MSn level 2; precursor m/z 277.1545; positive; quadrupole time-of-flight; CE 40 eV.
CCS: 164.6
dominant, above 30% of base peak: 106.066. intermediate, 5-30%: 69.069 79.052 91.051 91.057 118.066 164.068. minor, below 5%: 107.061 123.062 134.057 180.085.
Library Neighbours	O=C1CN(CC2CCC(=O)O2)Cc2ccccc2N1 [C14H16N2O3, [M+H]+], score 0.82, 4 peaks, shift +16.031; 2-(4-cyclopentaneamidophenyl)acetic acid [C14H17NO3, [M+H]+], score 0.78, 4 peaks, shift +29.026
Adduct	[M+H]+
Neutral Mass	276.1474
Formula	C15H20N2O3
Groups	amide; benzene ring
Smiles	NC(=O)C(NC(=O)COC1CCCC1)c1ccccc1
